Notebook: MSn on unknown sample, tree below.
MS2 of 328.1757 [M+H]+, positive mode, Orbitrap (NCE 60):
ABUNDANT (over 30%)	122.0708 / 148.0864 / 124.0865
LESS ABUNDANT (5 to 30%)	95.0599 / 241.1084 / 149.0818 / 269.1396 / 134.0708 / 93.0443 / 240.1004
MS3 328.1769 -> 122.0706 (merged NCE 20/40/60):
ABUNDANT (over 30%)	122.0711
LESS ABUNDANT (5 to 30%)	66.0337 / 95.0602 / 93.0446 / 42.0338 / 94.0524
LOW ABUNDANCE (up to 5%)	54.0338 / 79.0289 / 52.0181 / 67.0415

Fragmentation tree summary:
C17H22N5O2+ -(C11H14N2O2)-> C6H8N3+
FORMULA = C17H21N5O2
SMILES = Cc1ccc(N2CC(N(C)C(=O)c3noc4c3CCCC4)C2)nn1
